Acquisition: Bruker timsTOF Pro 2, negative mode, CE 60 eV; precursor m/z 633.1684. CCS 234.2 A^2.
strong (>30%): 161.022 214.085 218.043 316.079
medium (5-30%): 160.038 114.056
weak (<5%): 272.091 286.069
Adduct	[2M-H]-
Neutral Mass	317.0875
Precursor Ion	C28H27F6N2O8-
Fragments	218.043 C9H7F3NO2-, 214.085 C11H11F3N-, 161.022 C7H4F3O-
Formula	C14H14F3NO4
Rdbe	7
Groups	carboxylic acid; amide; benzene ring; pyrrolidine; trifluoromethyl
Smiles	O=C(O)C1CCN(C(=O)COc2cccc(C(F)(F)F)c2)C1
